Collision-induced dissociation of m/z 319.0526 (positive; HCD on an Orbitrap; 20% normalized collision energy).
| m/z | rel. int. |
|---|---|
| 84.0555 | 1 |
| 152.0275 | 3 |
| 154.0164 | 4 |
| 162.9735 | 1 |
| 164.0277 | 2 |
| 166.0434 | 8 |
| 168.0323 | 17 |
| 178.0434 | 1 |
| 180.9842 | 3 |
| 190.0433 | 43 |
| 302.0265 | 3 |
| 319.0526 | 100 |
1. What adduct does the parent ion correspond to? [M+H]+
2. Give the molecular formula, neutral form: C13H11ClN6S
3. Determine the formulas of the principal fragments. 190.0433 C9H8N3S+, 168.0323 C7H7ClN3+, 166.0434 C7H8N3S+, 154.0164 C6H5ClN3+, 152.0275 C6H6N3S+
4. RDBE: 11
5. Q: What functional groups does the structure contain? thiophene; pyrimidine; aryl chloride
6. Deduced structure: Clc1cnc(NC2CN(c3ncnc4ccsc34)C2)nc1
